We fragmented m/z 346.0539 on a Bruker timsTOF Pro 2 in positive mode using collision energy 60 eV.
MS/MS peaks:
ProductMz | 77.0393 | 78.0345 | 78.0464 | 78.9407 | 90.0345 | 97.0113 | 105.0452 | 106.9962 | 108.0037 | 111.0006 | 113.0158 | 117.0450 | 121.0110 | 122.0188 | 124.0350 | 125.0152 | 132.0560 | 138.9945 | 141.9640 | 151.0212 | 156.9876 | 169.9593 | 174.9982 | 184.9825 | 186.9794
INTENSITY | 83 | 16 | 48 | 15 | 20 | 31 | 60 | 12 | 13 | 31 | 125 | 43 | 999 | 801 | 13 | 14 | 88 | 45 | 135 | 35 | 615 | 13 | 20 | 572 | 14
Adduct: [M+H]+
Neutral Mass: 345.0451
Fragments: 184.9825 C8H6ClOS+, 156.9876 C7H6ClS+, 141.9640 C6H3ClS+, 122.0188 C7H6S+, 121.0110 C7H5S+, 113.0158 C6H6Cl+, 78.0464 C6H6+, 77.0393 C6H5+
Formula: C15H12ClN5OS
Rdbe: 12
Smiles: N(C(=O)c1cc(SC)ccc1Cl)c1ccc(-c2nnn[nH]2)cc1
